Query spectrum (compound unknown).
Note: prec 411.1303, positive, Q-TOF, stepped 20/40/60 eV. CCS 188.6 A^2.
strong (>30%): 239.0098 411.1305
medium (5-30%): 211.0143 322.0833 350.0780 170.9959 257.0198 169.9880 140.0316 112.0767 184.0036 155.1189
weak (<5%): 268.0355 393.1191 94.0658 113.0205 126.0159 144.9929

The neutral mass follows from [M+H]+ as 411.1303 - 1.0073 = 410.1230 Da.
A 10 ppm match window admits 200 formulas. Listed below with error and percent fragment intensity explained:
C19H24FN2O3PS +0.2 ppm, 100%
C13H18N10O4S -0.7 ppm, 98%
C20H18N4O6 +0.9 ppm, 96%
C18H20F2N4O3S +1.5 ppm, 100%
The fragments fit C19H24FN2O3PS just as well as C18H20F2N4O3S, but the true formula is C18H20F2N4O3S (+1.5 ppm, RDBE 10).
Top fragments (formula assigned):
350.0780 C16H14F2N3O2S+, loss of C2H7NO
322.0833 C15H14F2N3OS+, loss of C3H7NO2
268.0355 C11H8F2N3OS+, loss of C7H13NO2
239.0098 C10H5F2N2OS+, loss of C8H16N2O2
155.1189 C8H15N2O+, loss of C10H6F2N2O2S
112.0767 C6H10NO+, loss of C12H11F2N3O2S
Putative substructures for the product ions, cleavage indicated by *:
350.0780 *C(=O)C1CCN(C(=O)c2csc(Nc3cc(F)cc(F)c3)n2)CC1
322.0833 *C1CCN(C(=O)c2csc(Nc3cc(F)cc(F)c3)n2)CC1
239.0098 *C(=O)c1csc(Nc2cc(F)cc(F)c2)n1
155.1189 *CCNC(=O)C1CCN(*)CC1
Annotation: O=C(NCCO)C1CCN(C(=O)c2csc(Nc3cc(F)cc(F)c3)n2)CC1, C18H20F2N4O3S
A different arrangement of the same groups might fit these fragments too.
